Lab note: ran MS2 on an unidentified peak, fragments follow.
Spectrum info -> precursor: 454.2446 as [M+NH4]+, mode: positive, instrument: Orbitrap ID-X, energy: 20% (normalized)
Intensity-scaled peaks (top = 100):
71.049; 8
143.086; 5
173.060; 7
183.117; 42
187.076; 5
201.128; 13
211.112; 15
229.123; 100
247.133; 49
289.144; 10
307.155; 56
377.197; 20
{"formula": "C23H32O8", "smiles": "C=C1C(=O)OC2CC(COC(=O)C(C)C)=C(C(C)CCCOC(C)=O)C(OC(C)=O)C12"}
